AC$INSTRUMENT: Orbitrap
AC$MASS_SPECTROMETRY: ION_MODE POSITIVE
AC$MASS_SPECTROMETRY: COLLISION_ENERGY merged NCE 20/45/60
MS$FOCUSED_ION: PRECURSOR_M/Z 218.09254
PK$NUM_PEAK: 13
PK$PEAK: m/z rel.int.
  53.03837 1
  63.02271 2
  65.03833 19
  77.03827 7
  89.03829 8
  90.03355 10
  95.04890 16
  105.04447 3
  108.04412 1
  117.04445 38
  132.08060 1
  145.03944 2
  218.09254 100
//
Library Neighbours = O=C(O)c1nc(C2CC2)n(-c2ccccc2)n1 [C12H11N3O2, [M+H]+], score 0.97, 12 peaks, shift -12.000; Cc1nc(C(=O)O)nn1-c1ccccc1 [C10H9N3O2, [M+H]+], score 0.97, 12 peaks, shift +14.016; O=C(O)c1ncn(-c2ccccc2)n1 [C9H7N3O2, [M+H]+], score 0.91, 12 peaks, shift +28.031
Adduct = [M+H]+
Formula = C11H11N3O2
Fragments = 77.03827 C6H5+
Diagnostic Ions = 77.03827 = phenyl
Smiles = CCc1nc(C(=O)O)nn1-c1ccccc1
